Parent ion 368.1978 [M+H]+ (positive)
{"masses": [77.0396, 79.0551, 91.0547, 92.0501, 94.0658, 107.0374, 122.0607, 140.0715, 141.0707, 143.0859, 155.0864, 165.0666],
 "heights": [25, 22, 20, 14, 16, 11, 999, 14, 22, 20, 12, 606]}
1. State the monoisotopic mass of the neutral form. 367.1896
2. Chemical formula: C21H25N3O3
3. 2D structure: O1CCC2(CC1)CN(C(=O)NCc1cccc(OC)n1)C2c1ccccc1
4. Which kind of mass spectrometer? Bruker timsTOF Pro 2
5. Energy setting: 40 eV
6. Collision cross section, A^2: 190.6
